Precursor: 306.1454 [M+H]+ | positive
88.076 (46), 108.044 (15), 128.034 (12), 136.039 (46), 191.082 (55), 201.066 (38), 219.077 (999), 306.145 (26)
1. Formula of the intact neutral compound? C15H19N3O4
2. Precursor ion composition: C15H20N3O4+
3. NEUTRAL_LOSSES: C4H9NO (morpholine) to 219.077
4. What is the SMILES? Cc1cc(C(=O)NCC(c2ccco2)N2CCOCC2)no1
5. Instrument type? Orbitrap ID-X
6. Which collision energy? NCE 20
